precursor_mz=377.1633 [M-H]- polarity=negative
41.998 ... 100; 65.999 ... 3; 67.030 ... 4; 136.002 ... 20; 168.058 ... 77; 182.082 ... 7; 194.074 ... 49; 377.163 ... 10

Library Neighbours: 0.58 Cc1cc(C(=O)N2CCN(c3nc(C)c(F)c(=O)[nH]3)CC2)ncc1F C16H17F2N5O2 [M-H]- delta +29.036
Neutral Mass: 378.1703
Formula: C18H23FN4O4
Fragments: 194.074 C9H9FN3O-, 182.082 C9H12NO3-, 168.058 C7H7FN3O-, 41.998 CNO-
Smiles: Cc1nc(N2CCN(C(=O)c3ccc(COC(C)C)o3)CC2)[nH]c(=O)c1F
Instrument: Orbitrap ID-X
Collision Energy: 45% (normalized)
